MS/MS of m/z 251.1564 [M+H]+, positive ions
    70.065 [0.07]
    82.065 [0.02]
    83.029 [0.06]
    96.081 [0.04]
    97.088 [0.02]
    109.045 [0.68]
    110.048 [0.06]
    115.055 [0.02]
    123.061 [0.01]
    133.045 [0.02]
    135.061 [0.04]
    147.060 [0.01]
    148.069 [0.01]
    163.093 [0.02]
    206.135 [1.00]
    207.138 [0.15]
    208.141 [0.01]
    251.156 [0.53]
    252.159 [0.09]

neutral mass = 250.1481
formula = C14H19FN2O
fragments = 206.135 C13H17FN+, 109.045 C7H6F+, 70.065 C4H8N+
rdbe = 6
groups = amide; tertiary amine; benzene ring; piperidine; aryl fluoride
name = 2-{4-[(2-fluorophenyl)methyl]piperidin-1-yl}acetamide
smiles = NC(=O)CN1CCC(Cc2ccccc2F)CC1
instrument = Bruker timsTOF Pro 2
collision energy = 20/40/60 eV combined
ccs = 160.5
